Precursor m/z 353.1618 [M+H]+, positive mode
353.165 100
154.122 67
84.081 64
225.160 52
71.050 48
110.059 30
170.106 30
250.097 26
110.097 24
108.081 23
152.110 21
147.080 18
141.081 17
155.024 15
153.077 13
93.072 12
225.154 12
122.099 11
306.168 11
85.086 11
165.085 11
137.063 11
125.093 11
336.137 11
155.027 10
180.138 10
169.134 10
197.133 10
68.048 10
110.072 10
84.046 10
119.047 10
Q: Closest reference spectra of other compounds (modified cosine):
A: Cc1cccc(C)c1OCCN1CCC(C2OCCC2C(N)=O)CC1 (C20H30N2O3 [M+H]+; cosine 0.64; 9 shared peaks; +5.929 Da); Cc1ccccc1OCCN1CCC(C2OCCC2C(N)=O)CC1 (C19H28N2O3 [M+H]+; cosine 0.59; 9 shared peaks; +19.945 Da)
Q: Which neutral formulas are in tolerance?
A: C18H25ClN2O3 (-2.4 ppm), C15H28O7S (-3.0 ppm), C19H20F4N2 (-4.9 ppm), C14H26FN2O5P (-5.1 ppm), C18H24O7 (+6.6 ppm); 55 CHNOPSFCl formulas within 10 ppm
Q: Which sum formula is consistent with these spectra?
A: C18H25ClN2O3
Q: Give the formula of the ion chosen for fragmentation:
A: C18H26ClN2O3+
Q: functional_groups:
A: amide; tertiary amine; benzene ring; piperidine; aryl chloride
Q: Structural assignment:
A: C1COC(C2CCN(CCOc3ccc(Cl)cc3)CC2)C1C(N)=O
Q: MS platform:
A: Bruker timsTOF Pro 2
Q: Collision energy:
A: 40 eV
Q: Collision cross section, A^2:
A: 191.2
